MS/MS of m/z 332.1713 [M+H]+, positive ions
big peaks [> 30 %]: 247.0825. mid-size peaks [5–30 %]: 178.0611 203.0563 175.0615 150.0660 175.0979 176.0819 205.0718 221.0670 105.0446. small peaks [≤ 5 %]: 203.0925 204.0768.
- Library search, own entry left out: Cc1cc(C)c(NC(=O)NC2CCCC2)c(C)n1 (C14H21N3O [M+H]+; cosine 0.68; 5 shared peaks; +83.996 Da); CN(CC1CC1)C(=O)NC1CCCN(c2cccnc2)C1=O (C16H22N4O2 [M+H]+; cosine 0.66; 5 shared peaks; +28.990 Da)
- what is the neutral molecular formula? C16H21N5O3
- Substructure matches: tertiary amine, piperidine, imidazole, pyrimidine
- Structure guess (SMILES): Cc1cn2c(nc3c2c(=O)n(CCN2CCCCC2)c(=O)n3C)o1
- Which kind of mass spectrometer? Orbitrap ID-X
- Which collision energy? NCE 60%
